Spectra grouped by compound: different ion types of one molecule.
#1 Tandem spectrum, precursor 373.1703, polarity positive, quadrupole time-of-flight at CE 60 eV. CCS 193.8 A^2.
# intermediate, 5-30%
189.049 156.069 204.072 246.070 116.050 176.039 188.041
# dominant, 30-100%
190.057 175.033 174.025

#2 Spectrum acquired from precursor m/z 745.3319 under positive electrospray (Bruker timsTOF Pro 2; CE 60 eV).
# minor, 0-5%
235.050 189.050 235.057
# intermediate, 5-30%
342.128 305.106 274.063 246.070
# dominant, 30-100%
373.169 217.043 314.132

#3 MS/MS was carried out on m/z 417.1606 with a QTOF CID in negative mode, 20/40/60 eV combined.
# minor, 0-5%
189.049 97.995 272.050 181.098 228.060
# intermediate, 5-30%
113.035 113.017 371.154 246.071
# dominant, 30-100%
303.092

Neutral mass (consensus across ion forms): 372.1630 from 373.1703 as [M+H]+; 372.1623 from 745.3319 as [2M+H]+; 372.1624 from 417.1606 as [M+HCOO]-
- Anyone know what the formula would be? C19H24N4O2S
- Major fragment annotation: from the [M+HCOO]- precursor, 371.154 C19H23N4O2S-, 303.092 C14H15N4O2S-, 246.071 C12H12N3OS-, 113.035 C4H5N2O2-, 113.017 C4H5N2S-
- SMILES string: C(CN(CC(=O)NC)C(=O)c1cccc(-n2ccnc2SC)c1)C(=C)C
